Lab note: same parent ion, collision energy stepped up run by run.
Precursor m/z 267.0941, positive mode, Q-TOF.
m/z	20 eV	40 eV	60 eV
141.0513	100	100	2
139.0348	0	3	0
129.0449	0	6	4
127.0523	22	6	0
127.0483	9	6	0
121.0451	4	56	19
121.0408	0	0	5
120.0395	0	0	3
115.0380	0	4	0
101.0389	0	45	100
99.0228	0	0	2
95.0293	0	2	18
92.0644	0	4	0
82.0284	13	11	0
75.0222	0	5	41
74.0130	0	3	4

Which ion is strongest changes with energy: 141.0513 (C8H7F2+) at the low end, 101.0389 (C8H5+) at the high end.
{"adduct": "[M+H]+", "fragments": "141.0513 C8H7F2+; 121.0451 C8H6F+; 101.0389 C8H5+; 95.0293 C6H4F+; 82.0284 C4H4NO+; 75.0222 C6H3+", "formula": "C13H12F2N2O2", "smiles": "Fc1ccc(C(C)NC(=O)c2cc(C)no2)c(F)c1", "name": "N-[1-(2,4-difluorophenyl)ethyl]-3-methyl-1,2-oxazole-5-carboxamide"}
